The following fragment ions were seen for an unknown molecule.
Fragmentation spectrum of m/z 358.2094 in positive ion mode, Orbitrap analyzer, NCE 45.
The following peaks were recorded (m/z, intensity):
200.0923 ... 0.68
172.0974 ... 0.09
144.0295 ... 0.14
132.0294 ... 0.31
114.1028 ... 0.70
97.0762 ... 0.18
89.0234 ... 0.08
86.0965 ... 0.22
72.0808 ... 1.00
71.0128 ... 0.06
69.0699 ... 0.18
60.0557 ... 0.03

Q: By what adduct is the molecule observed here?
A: [M+H]+
Q: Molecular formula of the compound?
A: C15H27N5O5
Q: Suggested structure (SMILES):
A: CC(C)CC(NC(=O)C1OC1C(=O)O)C(=O)NCCCCN=C(N)N
